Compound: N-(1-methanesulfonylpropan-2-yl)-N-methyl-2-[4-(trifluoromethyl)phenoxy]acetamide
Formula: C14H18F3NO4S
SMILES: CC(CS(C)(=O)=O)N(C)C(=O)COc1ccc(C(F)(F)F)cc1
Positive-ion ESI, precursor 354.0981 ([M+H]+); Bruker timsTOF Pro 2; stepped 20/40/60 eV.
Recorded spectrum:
No.;peak_mz;relative abundance
1;113.084;20
2;121.032;14
3;127.036;14
4;145.027;49
5;147.042;7
6;152.074;11
7;164.075;100
8;166.071;6
9;175.037;23
10;192.070;7
11;274.105;24
12;354.099;62
